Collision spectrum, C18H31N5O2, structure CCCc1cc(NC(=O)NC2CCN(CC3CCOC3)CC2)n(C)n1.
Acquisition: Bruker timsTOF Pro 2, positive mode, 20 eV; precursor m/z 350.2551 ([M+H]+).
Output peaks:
#1 140.119 / 70 <C7H14N3+>
#2 166.098 / 37 <C8H12N3O+>
#3 168.139 / 2 <C10H18NO+>
#4 185.165 / 21 <C10H21N2O+>
#5 211.145 / 81 <C11H19N2O2+>
#6 350.256 / 100 <C18H32N5O2+>
CCS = 195.2
